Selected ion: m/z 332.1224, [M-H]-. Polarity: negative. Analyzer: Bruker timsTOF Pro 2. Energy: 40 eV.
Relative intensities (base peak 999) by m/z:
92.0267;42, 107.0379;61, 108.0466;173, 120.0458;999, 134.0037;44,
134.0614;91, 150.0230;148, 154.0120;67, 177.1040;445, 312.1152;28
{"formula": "C17H17F2N3O2", "smiles": "O=C(Nc1ccc(F)cc1F)N1CCN(c2cccc(O)c2)CC1", "name": "N-(2,4-difluorophenyl)-4-(3-hydroxyphenyl)piperazine-1-carboxamide"}
